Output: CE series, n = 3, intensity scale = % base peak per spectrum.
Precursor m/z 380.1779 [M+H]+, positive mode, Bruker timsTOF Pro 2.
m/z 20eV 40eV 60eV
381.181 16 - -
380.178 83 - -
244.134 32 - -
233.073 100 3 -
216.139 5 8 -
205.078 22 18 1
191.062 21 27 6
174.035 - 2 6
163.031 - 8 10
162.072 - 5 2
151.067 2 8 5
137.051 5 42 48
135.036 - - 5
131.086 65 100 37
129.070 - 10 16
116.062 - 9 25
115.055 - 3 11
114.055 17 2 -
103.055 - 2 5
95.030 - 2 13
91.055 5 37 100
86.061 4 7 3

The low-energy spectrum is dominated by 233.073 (C12H10FN2O2+), the high-energy spectrum by 91.055 (C7H7+).
Q: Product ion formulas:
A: 233.073 C12H10FN2O2+; 205.078 C11H10FN2O+; 191.062 C10H8FN2O+; 163.031 C8H4FN2O+; 137.051 C7H6FN2+; 131.086 C10H11+; 129.070 C10H9+; 115.055 C9H7+
Q: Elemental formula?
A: C22H22FN3O2
Q: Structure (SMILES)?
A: C1CN(C(=O)CCCc2nc(-c3ccc(F)cc3)no2)C1Cc1ccccc1
